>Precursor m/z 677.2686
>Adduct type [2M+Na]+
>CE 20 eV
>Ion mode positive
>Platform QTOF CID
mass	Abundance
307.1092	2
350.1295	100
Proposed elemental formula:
C15H19F2N3O3
Determine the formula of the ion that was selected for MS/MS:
C30H38F4N6NaO6+
